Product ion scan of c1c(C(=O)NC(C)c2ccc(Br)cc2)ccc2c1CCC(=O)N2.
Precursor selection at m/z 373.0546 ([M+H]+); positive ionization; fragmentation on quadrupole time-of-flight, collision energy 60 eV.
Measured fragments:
High, over 30% | 104.0623 [C8H8+]
Mid, 5 to 30% | 78.0466 [C6H6+],103.0544 [C8H7+],118.0653 [C8H8N+],146.0603 [C9H8NO+],174.0557 [C10H8NO2+],182.9808 [C8H8Br+]
Low, up to 5% | 77.0388 [C6H5+],148.0759 [C9H10NO+]
Ion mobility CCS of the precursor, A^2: 187.9
